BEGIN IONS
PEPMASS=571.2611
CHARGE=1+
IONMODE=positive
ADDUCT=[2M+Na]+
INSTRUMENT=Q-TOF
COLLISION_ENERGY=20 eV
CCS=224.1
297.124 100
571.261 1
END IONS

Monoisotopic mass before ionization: 274.1351. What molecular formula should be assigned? C12H22N2O3S.
